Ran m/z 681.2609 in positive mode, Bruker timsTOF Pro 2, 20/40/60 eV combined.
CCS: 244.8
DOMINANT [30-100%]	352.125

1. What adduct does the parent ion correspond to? [2M+Na]+
2. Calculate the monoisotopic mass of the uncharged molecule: 329.1351
3. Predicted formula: C15H18F3N3O2
